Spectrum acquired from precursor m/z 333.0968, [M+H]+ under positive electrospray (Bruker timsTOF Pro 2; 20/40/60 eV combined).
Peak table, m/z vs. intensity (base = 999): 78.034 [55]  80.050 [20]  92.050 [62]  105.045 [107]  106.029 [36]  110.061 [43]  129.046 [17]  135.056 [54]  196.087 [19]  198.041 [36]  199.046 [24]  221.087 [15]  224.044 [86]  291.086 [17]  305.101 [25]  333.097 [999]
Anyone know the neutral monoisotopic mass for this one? 332.0885
Which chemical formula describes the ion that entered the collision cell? C16H12F3N4O+
Identify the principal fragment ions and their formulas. 224.044 C10H5F3N3+, 110.061 C6H8NO+, 106.029 C6H4NO+, 92.050 C6H6N+, 78.034 C5H4N+
m/z 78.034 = C5H4N+
Which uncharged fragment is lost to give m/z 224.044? C6H7NO
Molecular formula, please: C16H11F3N4O
From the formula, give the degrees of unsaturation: 12
Groups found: pyridine, pyrimidine, trifluoromethyl
Structure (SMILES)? Cc1ccc(Oc2cc(C(F)(F)F)nc(-c3cccnc3)n2)cn1
